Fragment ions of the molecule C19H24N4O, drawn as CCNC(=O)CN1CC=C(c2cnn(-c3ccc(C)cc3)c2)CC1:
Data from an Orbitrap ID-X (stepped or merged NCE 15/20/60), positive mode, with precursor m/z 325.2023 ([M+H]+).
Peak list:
{"mz": [42.034,58.065,91.054,94.065,109.064,115.086,118.065,119.060,196.099,211.123,223.123,325.202],
 "i": [4,48,4,7,3,37,15,5,3,100,9,5],
 "ann": ["C2H4N+","C3H8N+","C7H7+","C6H8N+","C7H9O+","C5H11N2O+","C8H8N+","C7H7N2+","C13H12N2+","C14H15N2+","C15H15N2+","C19H25N4O+"]}
